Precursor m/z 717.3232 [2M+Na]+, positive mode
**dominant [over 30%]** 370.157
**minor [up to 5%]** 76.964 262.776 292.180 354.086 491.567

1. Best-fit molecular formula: C18H25N3O2S
2. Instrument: Bruker timsTOF Pro 2
3. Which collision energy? 60 eV
4. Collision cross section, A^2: 269.0
